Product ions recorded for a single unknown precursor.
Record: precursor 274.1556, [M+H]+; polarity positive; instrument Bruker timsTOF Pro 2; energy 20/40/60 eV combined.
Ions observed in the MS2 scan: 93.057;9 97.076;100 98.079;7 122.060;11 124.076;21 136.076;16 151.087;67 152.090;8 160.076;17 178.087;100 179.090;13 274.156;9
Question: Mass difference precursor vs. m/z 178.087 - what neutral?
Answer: C5H8N2
Question: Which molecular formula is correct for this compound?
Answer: C15H19N3O2
Question: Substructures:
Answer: amide, methoxy, benzene ring, pyrazole
Question: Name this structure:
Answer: 3-(3,5-dimethyl-1H-pyrazol-1-yl)-N-(4-methoxyphenyl)propanamide
Question: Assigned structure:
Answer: COc1ccc(NC(=O)CCn2nc(C)cc2C)cc1
